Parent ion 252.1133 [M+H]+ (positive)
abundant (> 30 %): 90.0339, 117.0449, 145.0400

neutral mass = 251.1059
formula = C15H13N3O
smiles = CN(C(=O)c1cccc2cn[nH]c12)c1ccccc1
instrument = Bruker timsTOF Pro 2
collision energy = 40 eV
ccs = 152.3
